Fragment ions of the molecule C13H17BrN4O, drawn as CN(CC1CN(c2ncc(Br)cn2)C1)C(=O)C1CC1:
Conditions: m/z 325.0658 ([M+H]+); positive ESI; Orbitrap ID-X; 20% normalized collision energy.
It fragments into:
mz=325.0662 int=100 (C13H18BrN4O+), mz=225.9978 int=10 (C8H9BrN3+), mz=152.1070 int=8 (C9H14NO+), mz=84.0807 int=4 (C5H10N+), mz=69.0334 int=3 (C4H5O+), mz=257.0398 int=3 (C9H14BrN4+), mz=112.0756 int=2 (C6H10NO+)
